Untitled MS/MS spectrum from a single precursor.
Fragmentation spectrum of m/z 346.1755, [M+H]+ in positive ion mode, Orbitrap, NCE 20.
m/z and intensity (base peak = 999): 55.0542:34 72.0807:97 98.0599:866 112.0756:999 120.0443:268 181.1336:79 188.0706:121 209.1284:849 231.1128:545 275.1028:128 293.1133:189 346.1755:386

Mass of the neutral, [M+H]+ basis: 346.1755 - 1.0073 = 345.1682 Da
Mass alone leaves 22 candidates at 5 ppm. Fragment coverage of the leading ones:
C12H24N7O3P +1.2 ppm, 90%
C18H23N3O4 -1.8 ppm, 95%
C9H25FN7O4P -2.2 ppm, 89%
C11H20FN9O3 +2.6 ppm, 90%
The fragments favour C18H23N3O4 (-1.8 ppm; RDBE 9).
The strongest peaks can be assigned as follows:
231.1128 C13H15N2O2+, loss of C5H9NO2
209.1284 C11H17N2O2+, loss of C7H7NO2
120.0443 C7H6NO+, loss of C11H18N2O3
112.0756 C6H10NO+, loss of C12H14N2O3
98.0599 C5H8NO+, loss of C13H16N2O3
Result: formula C18H23N3O4, SMILES O=C(O)c1ccc(NC(=O)C2CCN(C(=O)N3CCCC3)CC2)cc1
